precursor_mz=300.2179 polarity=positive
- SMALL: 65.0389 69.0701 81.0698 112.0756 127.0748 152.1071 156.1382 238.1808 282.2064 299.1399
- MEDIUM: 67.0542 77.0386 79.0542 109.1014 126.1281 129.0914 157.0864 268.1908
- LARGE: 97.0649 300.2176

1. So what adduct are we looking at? [M+H]+
2. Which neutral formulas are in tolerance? C16H29NO4 (+3.2 ppm), C17H30FNS (+7.8 ppm), C9H26FN7O3 (+8.4 ppm); 7 CHNOPSFCl formulas within 10 ppm
3. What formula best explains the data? C16H29NO4
4. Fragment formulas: 268.1908 C15H26NO3+, 157.0864 C8H13O3+, 129.0914 C7H13O2+, 126.1281 C8H16N+, 97.0649 C6H9O+, 79.0542 C6H7+, 77.0386 C6H5+, 67.0542 C5H7+
5. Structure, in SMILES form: COCC1(C(=O)NCC2CCCC(CO)C2)CCOCC1
6. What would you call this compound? N-{[(1S,3R)-3-(hydroxymethyl)cyclohexyl]methyl}-4-(methoxymethyl)oxane-4-carboxamide
7. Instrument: Bruker timsTOF Pro 2
8. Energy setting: stepped 20/40/60 eV
9. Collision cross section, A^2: 171.1
